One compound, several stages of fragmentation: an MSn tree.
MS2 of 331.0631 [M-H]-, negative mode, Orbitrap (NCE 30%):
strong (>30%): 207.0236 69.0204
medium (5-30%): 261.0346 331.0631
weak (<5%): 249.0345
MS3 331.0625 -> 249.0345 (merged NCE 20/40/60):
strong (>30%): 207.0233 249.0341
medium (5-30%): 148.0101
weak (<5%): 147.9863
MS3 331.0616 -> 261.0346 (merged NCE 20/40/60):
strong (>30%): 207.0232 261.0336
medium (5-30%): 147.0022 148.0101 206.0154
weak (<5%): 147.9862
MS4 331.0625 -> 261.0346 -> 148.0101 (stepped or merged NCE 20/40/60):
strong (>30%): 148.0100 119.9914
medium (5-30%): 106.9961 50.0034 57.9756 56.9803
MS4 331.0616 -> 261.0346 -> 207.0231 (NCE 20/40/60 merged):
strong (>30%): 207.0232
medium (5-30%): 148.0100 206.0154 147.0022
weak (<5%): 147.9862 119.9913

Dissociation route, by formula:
C13H11N6O3S- -(C2H2N4)-> C11H9N2O3S-
C13H11N6O3S- -(CH2N4)-> C12H9N2O3S- -(C5H5O3)-> C7H4N2S-
C13H11N6O3S- -(CH2N4)-> C12H9N2O3S- -(C3H2O)-> C9H7N2O2S-
What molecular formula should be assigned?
C13H12N6O3S
Structural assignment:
COC(=O)c1ccc2nc(NC(=O)CCn3cnnn3)sc2c1
